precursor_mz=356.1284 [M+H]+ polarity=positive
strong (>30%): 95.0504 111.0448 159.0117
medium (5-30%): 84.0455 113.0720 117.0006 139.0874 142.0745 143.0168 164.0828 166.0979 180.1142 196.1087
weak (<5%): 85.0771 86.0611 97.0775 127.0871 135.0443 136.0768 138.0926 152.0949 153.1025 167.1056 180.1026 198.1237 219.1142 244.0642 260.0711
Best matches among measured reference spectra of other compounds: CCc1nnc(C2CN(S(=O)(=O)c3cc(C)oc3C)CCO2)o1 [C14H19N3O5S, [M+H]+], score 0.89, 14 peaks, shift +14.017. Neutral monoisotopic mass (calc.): 355.1202. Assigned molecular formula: C15H21N3O5S. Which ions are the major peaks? 159.0117 C6H7O3S+; 113.0720 C5H9N2O+; 95.0504 C6H7O+. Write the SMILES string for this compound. Cc1cc(S(=O)(=O)N2CCOC(c3nnc(C(C)C)o3)C2)c(C)o1. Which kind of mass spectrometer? Bruker timsTOF Pro 2. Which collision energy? 40 eV. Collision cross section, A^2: 181.0.
